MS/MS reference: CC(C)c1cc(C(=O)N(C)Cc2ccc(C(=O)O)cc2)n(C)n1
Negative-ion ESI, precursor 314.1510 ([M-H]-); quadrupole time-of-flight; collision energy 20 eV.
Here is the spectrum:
314.1515 100 C17H20N3O3-
270.1621 95 C16H20N3O-
255.1380 7
180.1146 76 C9H14N3O-
123.0925 6 C7H11N2-
